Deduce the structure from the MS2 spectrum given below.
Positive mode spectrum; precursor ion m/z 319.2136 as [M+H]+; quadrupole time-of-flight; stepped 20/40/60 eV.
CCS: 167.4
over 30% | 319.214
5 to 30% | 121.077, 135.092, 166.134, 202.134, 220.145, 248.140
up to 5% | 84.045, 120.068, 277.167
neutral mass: 318.2056
precursor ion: C17H27N4O2+
fragments: 248.140 C13H18N3O2+, 220.145 C12H18N3O+, 202.134 C12H16N3+, 166.134 C9H16N3+, 135.092 C8H11N2+
formula: C17H26N4O2
rdbe: 7
groups: amide, lactam, imidazole
smiles: CC(C)N1CC(C(=O)N(C)CC2CCn3ccnc3C2)CC1=O
